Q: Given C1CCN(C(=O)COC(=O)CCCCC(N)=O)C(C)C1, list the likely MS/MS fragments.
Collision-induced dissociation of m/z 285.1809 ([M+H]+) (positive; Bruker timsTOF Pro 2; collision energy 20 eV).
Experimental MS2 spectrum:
{82.066, 3}(C5H8N+) {100.076, 33}(C5H10NO+) {110.061, 5}(C6H8NO+) {111.045, 25}(C6H7O2+) {128.071, 100}(C6H10NO2+) {140.107, 3}(C8H14NO+) {158.118, 68}(C8H16NO2+) {250.145, 4}(C14H20NO3+) {268.155, 9}(C14H22NO4+) {285.182, 9}(C14H25N2O4+)
